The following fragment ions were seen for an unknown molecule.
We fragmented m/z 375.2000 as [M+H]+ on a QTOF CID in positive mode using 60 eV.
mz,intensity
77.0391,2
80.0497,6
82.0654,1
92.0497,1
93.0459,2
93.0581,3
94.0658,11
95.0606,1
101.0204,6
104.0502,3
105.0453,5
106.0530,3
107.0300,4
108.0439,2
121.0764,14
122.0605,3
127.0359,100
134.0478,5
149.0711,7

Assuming [M+H]+, what neutral mass results? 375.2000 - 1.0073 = 374.1927 Da.
Elemental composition C20H24F2N4O (+2.4 ppm, RDBE 10), picked from 65 formulas within 10 ppm.
Fragment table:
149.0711 C8H9N2O+, loss of C12H16F2N2
134.0478 C7H6N2O+, loss of C13H19F2N2
127.0359 C7H5F2+, loss of C13H20N4O
121.0764 C7H9N2+, loss of C13H16F2N2O
106.0530 C6H6N2+, loss of C14H19F2N2O
105.0453 C6H5N2+, loss of C14H20F2N2O
80.0497 C5H6N+, loss of C15H19F2N3O
Which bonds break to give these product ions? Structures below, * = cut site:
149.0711 *C(=O)C1CC1c1cnn(C)c1
134.0478 *C(=O)C1CC1c1cnn(*)c1
127.0359 *Cc1ccc(F)c(F)c1
121.0764 *C1CC1c1cnn(C)c1
The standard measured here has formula C20H24F2N4O and structure Cn1cc(C2CC2C(=O)NC2CCN(Cc3ccc(F)c(F)c3)CC2)cn1.
